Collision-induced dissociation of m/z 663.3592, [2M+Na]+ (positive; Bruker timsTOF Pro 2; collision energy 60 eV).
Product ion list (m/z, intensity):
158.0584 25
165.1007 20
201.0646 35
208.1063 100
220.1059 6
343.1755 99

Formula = C16H24N4O3
Fragments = 220.1059 C9H15N3NaO2+, 208.1063 C8H15N3NaO2+, 201.0646 C9H10N2NaO2+, 165.1007 C7H14N2NaO+, 158.0584 C8H9NNaO+
Smiles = c1(=O)[nH]c(C)cc(C)c1CNC(=O)N1CCCC(NC(C)=O)C1
Name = N-[(4,6-dimethyl-2-oxo-1,2-dihydropyridin-3-yl)methyl]-3-acetamidopiperidine-1-carboxamide
